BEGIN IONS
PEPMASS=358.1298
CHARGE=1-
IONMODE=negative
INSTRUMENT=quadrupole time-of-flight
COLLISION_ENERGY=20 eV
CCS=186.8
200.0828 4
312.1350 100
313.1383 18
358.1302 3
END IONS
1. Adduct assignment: [M-H]-
2. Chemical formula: C19H21NO6
3. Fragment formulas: 312.1350 C19H20O4-; 200.0828 C13H12O2-
4. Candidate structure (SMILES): o1c(CNC(=O)CCc2ccc3c(c2)OCCCO3)cc(C(=O)O)c1C
